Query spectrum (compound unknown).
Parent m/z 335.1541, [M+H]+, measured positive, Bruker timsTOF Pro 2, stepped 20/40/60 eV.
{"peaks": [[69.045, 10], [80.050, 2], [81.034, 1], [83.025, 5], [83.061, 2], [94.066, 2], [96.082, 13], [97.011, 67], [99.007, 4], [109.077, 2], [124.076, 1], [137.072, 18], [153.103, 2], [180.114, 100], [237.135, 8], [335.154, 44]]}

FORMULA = C16H22N4O2S
NAME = N-methyl-2-[4-(3-methyl-1,2,4-oxadiazol-5-yl)piperidin-1-yl]-N-[(thiophen-2-yl)methyl]acetamide
SMILES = Cc1noc(C2CCN(CC(=O)N(C)Cc3cccs3)CC2)n1
